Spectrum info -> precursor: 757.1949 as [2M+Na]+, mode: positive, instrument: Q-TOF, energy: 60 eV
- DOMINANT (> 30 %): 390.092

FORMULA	C16H21N3O3S2
RDBE	8
